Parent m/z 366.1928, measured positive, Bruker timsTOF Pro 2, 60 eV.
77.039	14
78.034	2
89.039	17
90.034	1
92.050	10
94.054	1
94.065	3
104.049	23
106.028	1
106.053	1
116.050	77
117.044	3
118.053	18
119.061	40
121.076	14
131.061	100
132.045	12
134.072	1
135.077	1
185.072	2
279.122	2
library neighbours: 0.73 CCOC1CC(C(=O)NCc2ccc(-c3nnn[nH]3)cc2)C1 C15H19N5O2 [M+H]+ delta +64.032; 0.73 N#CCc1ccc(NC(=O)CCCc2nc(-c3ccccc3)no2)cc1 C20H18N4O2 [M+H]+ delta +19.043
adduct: [M+H]+
neutral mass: 365.1852
formula: C20H23N5O2
precursor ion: C20H24N5O2+
fragments: 131.061 C8H7N2+, 119.061 C7H7N2+, 116.050 C8H6N+
name: 6-(3-{3-[(morpholin-4-yl)methyl]phenyl}-1,2,4-oxadiazol-5-yl)-4,5,6,7-tetrahydro-1H-indazole
smiles: c1c(CN2CCOCC2)cccc1-c1noc(C2CCc3cn[nH]c3C2)n1
